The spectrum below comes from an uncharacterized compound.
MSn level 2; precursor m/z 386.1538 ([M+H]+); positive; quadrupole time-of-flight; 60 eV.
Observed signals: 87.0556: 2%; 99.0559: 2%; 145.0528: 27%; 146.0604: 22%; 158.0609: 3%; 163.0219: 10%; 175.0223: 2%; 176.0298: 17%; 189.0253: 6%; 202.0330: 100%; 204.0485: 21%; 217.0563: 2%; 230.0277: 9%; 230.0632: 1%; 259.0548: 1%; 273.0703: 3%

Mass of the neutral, [M+H]+ basis: 386.1538 - 1.0073 = 385.1465 Da
Mass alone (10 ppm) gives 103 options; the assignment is C20H23N3O3S, error +1.3 ppm, RDBE 11.
My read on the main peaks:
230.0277 C12H8NO2S+, loss of C8H16N2O
204.0485 C11H10NOS+, loss of C9H14N2O2
202.0330 C11H8NOS+, loss of C9H16N2O2
189.0253 C10H7NOS+, loss of C10H17N2O2
176.0298 C8H6N3S+, loss of C12H18O3
It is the C20H23N3O3S compound drawn as CC(C)CC1C(=O)NCCN1C(=O)c1cnc(-c2ccc3c(c2)CCO3)s1.
